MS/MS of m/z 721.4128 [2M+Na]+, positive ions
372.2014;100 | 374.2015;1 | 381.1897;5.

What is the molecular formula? C17H27N5O3. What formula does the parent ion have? C34H54N10NaO6+. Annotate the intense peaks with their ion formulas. 372.2014 C17H27N5NaO3+. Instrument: Bruker timsTOF Pro 2. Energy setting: stepped 20/40/60 eV. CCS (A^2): 258.7.
